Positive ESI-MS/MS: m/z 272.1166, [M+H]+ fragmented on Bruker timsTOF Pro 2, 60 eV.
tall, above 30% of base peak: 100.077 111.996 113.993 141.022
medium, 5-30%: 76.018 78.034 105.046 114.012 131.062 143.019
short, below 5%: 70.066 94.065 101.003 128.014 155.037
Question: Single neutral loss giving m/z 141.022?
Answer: C6H13NO2
Question: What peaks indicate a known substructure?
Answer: 100.077 = methylene-morpholinium
Question: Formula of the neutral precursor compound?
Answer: C12H18ClN3O2
Question: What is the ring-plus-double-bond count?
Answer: 5
Question: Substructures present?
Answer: alcohol; tertiary amine; pyridine; morpholine; aryl chloride
Question: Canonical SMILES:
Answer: OC(CNc1ccc(Cl)cn1)CN1CCOCC1
